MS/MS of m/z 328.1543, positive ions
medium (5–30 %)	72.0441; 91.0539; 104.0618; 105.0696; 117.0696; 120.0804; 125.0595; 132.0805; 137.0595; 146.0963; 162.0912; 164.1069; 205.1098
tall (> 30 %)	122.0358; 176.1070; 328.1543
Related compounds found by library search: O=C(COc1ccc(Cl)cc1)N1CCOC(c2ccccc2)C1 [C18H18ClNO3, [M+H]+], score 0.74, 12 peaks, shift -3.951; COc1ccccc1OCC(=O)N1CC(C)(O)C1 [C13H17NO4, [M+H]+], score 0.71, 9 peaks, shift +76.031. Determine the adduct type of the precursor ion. [M+H]+. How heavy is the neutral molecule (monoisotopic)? 327.1471. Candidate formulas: C19H21NO4 (-0.1 ppm), C13H22N5O3P (+3.0 ppm), C20H22FNS (+4.0 ppm); 20 CHNOPSFCl formulas within 5 ppm. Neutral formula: C19H21NO4. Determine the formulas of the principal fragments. 176.1070 C11H14NO+; 164.1069 C10H14NO+; 146.0963 C10H12N+; 137.0595 C8H9O2+; 122.0358 C7H6O2+; 120.0804 C8H10N+; 117.0696 C9H9+; 91.0539 C7H7+. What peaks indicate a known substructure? 91.0539 = benzyl/tropylium. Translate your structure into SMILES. c1ccc(OCC(=O)N2CCOC(c3ccccc3)C2)c(OC)c1. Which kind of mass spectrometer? Orbitrap ID-X. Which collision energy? merged NCE 20/30/60.
